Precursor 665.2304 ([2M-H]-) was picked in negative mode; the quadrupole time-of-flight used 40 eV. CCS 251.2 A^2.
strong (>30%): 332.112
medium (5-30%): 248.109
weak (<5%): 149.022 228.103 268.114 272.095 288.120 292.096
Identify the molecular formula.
C15H18F3NO4
Q: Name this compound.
2-{1-[2-methyl-4-(trifluoromethyl)furan-3-carbonyl]azepan-4-yl}acetic acid
Structure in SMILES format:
Cc1occ(C(F)(F)F)c1C(=O)N1CCCC(CC(=O)O)CC1
